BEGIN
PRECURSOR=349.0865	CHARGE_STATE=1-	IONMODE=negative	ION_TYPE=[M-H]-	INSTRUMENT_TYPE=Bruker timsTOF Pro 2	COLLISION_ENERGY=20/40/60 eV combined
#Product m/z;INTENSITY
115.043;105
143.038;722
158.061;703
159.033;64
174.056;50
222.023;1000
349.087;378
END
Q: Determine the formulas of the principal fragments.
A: 222.023 C10H8NO3S-; 158.061 C10H8NO-; 115.043 C8H5N-
Q: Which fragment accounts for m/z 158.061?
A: C10H8NO-
Q: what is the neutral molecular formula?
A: C16H18N2O5S
Q: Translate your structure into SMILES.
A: COc1ccc(S(=O)(=O)N2CCCCC2C(=O)O)c2ncccc12
Q: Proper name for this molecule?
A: 1-[(5-methoxyquinolin-8-yl)sulfonyl]piperidine-2-carboxylic acid
